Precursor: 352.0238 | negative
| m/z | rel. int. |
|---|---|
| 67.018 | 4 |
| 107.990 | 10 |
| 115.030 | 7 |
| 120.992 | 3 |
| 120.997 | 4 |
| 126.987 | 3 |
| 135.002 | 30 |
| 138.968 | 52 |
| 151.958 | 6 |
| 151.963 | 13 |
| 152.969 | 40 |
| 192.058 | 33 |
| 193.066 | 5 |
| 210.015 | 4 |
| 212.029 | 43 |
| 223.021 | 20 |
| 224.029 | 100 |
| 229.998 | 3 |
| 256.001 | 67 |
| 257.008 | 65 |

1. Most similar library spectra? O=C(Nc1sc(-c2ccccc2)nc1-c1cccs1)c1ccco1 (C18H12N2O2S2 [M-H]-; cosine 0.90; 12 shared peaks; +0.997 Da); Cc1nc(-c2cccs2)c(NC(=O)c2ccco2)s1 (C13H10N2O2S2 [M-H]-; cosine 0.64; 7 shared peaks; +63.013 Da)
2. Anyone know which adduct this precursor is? [M-H]-
3. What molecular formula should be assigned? C17H11N3O2S2
4. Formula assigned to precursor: C17H10N3O2S2-
5. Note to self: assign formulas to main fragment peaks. 256.001 C12H6N3S2-, 229.998 C11H6N2S2-, 224.029 C12H6N3S-, 67.018 C4H3O-
6. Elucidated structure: O=C(Nc1sc(-c2cccnc2)nc1-c1cccs1)c1ccco1
7. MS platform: Bruker timsTOF Pro 2
8. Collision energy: 60 eV
9. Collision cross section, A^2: 190.0
